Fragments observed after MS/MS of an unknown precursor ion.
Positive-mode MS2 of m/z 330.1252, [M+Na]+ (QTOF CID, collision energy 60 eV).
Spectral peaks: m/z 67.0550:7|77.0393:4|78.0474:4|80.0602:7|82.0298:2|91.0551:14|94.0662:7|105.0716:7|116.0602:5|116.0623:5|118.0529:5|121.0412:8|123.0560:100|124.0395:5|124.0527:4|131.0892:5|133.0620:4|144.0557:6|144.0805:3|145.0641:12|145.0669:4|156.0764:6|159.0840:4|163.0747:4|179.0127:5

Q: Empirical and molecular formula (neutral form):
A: C15H21N3O2S
Q: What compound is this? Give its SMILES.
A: C1(N2CCNC2=O)CCN(C(=O)c2ccc(CC)s2)CC1
